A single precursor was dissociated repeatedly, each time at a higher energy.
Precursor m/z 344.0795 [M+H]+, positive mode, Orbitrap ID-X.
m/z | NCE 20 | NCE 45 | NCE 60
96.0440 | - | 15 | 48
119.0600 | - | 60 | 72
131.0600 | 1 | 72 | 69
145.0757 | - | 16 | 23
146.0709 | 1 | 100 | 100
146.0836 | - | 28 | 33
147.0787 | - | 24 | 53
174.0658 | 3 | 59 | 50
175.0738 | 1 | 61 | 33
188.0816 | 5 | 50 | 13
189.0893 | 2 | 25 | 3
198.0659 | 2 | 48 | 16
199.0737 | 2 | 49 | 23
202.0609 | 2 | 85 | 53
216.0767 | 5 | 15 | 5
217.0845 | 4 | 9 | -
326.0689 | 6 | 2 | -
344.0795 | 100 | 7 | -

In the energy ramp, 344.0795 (C17H15ClN3O3+) starts as the base peak and 146.0709 (C8H8N3+) ends as it.
FORMULA	C17H14ClN3O3
SMILES	Cc1nc2ccccn2c(=O)c1NC(=O)COc1ccc(Cl)cc1
